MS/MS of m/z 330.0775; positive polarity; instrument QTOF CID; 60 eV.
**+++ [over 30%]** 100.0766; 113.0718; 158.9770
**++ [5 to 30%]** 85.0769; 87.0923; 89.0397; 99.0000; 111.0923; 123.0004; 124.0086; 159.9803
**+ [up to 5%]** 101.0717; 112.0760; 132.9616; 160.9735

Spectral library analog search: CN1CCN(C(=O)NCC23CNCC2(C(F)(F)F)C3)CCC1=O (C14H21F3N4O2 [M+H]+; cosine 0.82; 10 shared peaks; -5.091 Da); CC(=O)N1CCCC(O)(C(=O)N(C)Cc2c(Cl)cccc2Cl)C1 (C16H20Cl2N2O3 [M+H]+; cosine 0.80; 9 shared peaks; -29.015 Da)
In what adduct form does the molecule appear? [M+H]+
Neutral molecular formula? C14H17Cl2N3O2
Precursor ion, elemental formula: C14H18Cl2N3O2+
What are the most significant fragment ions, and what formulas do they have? 158.9770 C7H5Cl2+, 113.0718 C5H9N2O+, 100.0766 C5H10NO+
functional_groups: lactam, urea, benzene ring, aryl chloride
Assigned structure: O=C1CCN(C(=O)NCc2ccc(Cl)c(Cl)c2)CCN1C
